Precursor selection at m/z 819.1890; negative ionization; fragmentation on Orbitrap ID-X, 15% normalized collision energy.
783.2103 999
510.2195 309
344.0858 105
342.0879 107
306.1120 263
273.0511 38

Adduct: [M+Cl]-
Neutral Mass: 784.2194
Formula: C38H37ClN8O7S
Precursor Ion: C38H37Cl2N8O7S-
Fragments: 783.2103 C38H36ClN8O7S-
Smiles: Cc1sc2c(c1C)C(c1ccc(Cl)cc1)=NC(CC(=O)NCCCCNC(=O)COc1cccc3c1C(=O)N(C1CCC(=O)NC1=O)C3=O)c1nnc(C)n1-2
Name: dBET1
